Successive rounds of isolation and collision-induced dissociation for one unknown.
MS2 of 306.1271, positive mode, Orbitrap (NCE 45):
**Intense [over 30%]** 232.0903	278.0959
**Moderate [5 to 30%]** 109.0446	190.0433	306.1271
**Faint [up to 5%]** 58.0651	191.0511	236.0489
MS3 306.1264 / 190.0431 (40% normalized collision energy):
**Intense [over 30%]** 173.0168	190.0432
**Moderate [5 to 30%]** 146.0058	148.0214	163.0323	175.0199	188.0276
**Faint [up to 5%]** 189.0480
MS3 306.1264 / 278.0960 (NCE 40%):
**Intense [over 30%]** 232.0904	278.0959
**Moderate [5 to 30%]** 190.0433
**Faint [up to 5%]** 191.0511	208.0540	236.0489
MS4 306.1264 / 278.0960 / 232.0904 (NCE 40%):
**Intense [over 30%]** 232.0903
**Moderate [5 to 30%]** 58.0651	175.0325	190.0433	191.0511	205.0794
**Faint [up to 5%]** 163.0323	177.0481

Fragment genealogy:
C15H20N3O2S+, minus C6H12O2 gives C9H8N3S+
C15H20N3O2S+, minus C2H4 gives C13H16N3O2S+, minus CH2O2 gives C12H14N3S+
1. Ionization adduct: [M+H]+
2. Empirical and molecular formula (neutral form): C15H19N3O2S
3. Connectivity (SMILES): c12c(NCCC)ncnc1sc1c2C(C(=O)OCC)CC1
4. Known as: ethyl 4-(propylamino)-6,7-dihydro-5H-cyclopenta[4,5]thieno[2,3-d]pyrimidine-5-carboxylate
